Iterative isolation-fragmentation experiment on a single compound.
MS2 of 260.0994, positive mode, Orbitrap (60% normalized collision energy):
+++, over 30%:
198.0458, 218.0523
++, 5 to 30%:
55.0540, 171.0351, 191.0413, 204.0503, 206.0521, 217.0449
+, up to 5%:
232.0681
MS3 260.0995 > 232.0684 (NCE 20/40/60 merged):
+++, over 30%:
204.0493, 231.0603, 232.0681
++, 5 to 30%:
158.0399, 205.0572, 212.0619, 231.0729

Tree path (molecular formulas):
C14H12F2N3+ -(C2H4)-> C12H8F2N3+
1. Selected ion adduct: [M+H]+
2. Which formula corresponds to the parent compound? C14H11F2N3
3. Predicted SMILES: N#Cc1cnc2c(F)cc(F)cc2c1N1CCCC1
